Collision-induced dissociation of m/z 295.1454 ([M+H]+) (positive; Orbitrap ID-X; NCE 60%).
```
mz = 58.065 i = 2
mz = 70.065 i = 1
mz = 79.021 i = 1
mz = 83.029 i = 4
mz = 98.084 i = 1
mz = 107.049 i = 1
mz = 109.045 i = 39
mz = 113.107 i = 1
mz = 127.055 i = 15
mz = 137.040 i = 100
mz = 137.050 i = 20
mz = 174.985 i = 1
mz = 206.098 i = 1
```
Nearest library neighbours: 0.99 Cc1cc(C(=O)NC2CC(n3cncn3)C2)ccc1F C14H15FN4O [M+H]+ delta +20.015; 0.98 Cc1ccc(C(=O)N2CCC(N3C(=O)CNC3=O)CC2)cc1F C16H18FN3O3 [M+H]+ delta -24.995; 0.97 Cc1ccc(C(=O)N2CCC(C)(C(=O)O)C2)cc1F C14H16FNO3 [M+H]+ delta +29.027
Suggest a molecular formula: C15H19FN2O3
What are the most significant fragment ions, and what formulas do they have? 137.040 C8H6FO+, 109.045 C7H6F+
RDB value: 7
Name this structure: 2-[4-(4-fluoro-3-methylbenzoyl)-1,4-diazepan-1-yl]acetic acid
SMILES: Cc1cc(C(=O)N2CCCN(CC(=O)O)CC2)ccc1F
